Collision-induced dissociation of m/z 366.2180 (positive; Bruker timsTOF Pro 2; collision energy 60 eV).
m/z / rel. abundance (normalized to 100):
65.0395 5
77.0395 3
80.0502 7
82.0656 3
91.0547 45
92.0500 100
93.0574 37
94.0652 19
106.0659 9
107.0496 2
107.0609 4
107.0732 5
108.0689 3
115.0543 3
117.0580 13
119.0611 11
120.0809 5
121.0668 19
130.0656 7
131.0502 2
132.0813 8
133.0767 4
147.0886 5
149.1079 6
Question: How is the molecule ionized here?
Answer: [M+H]+
Question: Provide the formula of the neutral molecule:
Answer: C22H27N3O2
Question: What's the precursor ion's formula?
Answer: C22H28N3O2+
Question: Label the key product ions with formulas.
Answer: 121.0668 C8H9O+; 94.0652 C6H8N+; 93.0574 C6H7N+; 92.0500 C6H6N+; 91.0547 C7H7+
Question: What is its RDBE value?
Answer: 11
Question: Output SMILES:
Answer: COc1ccccc1C1(CNC(=O)N(Cc2cccnc2)C2CC2)CCC1
